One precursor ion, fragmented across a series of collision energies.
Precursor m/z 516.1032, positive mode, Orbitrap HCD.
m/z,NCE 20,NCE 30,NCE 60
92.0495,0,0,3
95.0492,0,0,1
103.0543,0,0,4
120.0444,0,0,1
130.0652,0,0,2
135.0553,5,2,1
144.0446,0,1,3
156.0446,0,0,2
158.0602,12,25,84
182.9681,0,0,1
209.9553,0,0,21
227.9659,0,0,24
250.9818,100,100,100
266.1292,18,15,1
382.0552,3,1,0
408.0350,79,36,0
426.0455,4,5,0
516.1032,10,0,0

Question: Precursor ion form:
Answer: [M+H]+
Question: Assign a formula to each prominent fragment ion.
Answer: 408.0350 C20H15BrN3O2+; 266.1292 C16H16N3O+; 250.9818 C10H8BrN2O+; 158.0602 C10H8NO+
Question: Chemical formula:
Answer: C26H22BrN5O2
Question: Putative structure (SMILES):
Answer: C#CCN(Cc1cc2c(=O)nc(C)[nH]c2cc1Br)c1ccc(C(=O)NCc2cccnc2)cc1
